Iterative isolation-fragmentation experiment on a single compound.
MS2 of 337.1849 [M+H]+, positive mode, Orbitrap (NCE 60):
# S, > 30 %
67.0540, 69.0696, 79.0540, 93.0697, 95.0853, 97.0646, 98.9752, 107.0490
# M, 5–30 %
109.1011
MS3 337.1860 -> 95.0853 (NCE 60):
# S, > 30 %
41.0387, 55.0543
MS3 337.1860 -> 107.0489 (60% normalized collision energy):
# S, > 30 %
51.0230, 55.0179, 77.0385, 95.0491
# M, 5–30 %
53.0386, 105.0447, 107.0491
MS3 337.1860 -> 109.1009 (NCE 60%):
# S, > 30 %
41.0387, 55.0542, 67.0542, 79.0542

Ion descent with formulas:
C15H29O8+ -(C8H18O8)-> C7H11+
C15H29O8+ -(C8H22O7)-> C7H7O+
C15H29O8+ -(C7H16O8)-> C8H13+
Q: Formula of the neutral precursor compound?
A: C15H28O8
Q: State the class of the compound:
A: Lipids and lipid-like molecules > Fatty Acyls > Fatty acyl glycosides
Q: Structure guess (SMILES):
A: C=CC(CO)C(CCO)CCOC1OC(CO)C(O)C(O)C1O
